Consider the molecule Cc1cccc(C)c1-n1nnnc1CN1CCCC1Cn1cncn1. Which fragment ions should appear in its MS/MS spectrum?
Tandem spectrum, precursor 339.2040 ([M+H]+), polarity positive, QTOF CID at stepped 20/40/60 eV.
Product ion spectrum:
large: [96.081 [C6H10N+]; 165.114 [C8H13N4+]]
medium: [159.092]
small: [94.066 [C6H8N+]; 130.065; 242.166; 270.172 [C15H20N5+]]
CCS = 179.9
